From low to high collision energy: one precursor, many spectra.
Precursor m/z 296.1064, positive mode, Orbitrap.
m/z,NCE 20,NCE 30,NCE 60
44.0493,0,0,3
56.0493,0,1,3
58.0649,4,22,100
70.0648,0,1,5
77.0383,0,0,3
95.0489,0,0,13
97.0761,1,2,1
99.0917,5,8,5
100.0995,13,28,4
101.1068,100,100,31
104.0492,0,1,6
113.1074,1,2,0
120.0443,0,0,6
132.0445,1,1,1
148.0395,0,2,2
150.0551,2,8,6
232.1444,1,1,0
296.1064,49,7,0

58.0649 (C3H8N+) becomes the base peak at high energy, while 101.1068 (C5H13N2+) holds that role at low energy.
Ionization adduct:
[M+H]+
Label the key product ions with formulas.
101.1068 C5H13N2+; 100.0995 C5H12N2+; 58.0649 C3H8N+
Which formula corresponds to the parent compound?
C13H17N3O3S
Propose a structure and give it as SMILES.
CN1CCN(S(=O)(=O)Cc2noc3ccccc23)CC1
